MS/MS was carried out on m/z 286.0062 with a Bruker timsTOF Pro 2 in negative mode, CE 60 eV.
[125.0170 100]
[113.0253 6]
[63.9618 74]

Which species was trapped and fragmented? [M-H]-. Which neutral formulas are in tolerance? C18H6ClNO (-1.1 ppm), C10H10ClN3O3S (+1.2 ppm), C7H8ClF2N3O5 (+5.0 ppm), C11H2F5N3O (+5.8 ppm), C11H5N5O3S (+7.5 ppm); 47 CHNOPSFCl formulas within 10 ppm. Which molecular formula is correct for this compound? C10H10ClN3O3S. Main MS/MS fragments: 125.0170 C7H6Cl-, 63.9618 O2S-. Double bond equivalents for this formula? 7. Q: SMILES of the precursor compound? Cn1c(O)nnc1S(=O)(=O)Cc1ccc(Cl)cc1.
